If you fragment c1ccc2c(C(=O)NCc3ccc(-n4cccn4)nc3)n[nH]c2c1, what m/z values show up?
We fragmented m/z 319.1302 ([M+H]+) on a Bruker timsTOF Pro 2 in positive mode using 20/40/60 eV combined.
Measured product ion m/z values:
INTENSE (above 30% of base peak):
158.0719
MODERATE (5-30%):
131.0608 / 145.0401 / 319.1307
FAINT (below 5%):
77.0387 / 90.0341 / 103.0547 / 104.0499 / 130.0656 / 144.0560 / 146.0719 / 175.0981 / 201.0774
CCS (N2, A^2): 178.8
